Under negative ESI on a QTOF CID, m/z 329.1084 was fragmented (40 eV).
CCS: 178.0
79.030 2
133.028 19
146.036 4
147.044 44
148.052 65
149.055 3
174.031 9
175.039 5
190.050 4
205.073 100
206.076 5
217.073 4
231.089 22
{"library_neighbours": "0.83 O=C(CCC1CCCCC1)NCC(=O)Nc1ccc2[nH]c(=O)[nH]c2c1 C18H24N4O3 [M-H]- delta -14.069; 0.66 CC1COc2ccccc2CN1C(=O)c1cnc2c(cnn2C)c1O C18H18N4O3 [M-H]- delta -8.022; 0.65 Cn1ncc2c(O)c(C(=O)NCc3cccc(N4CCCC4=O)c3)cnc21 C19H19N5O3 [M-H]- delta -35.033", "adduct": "[M-H]-", "candidate_formulas": "C11H22O11 (-1.6 ppm), C16H18N4O2S (+1.9 ppm), C13H16F2N4O4 (+5.2 ppm), C12H20F2O8 (+9.2 ppm); 67 CHNOPSFCl formulas within 10 ppm", "formula": "C16H18N4O2S", "precursor_ion": "C16H17N4O2S-", "smiles": "CN(C(=O)c1cnc2c(cnn2C)c1O)C(C)Cc1cccs1", "name": "4-hydroxy-N,1-dimethyl-N-[1-(thiophen-2-yl)propan-2-yl]-1H-pyrazolo[3,4-b]pyridine-5-carboxamide"}
